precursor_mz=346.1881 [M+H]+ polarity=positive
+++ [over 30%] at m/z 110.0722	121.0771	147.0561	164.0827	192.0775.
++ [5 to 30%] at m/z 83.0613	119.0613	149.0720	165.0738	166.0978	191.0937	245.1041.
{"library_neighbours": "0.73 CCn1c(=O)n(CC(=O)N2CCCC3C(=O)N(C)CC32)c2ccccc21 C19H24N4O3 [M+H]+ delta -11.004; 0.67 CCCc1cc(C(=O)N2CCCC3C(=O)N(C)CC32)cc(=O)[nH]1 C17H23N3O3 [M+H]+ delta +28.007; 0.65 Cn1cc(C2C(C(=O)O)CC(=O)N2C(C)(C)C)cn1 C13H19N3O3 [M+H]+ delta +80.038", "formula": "C17H23N5O3", "precursor_ion": "C17H24N5O3+", "name": "1-tert-butyl-2-(1-methyl-1H-pyrazol-4-yl)-N-[(1,2-oxazol-5-yl)methyl]-5-oxopyrrolidine-3-carboxamide", "smiles": "Cn1cc(C2C(C(=O)NCc3ccno3)CC(=O)N2C(C)(C)C)cn1", "instrument": "Bruker timsTOF Pro 2", "collision_energy": "40 eV", "ccs": "178.6"}
